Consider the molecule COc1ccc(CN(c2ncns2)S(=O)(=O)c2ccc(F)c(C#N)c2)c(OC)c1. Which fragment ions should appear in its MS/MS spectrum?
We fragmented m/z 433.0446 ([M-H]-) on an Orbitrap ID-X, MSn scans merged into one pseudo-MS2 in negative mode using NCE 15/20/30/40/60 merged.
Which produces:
W (0-5%): 183.9876 [C7H3FNO2S-] 120.0256 [C7H3FN-] 100.0193 [C7H2N-] 77.9656 41.0144
M (5-30%): 433.0435 [C18H14FN4O4S2-] 282.9762 [C9H4FN4O2S2-] 191.0825 160.0316 136.0205 133.0208 113.0146 103.9687 40.0065
S (30-100%): 223.9935 57.9751
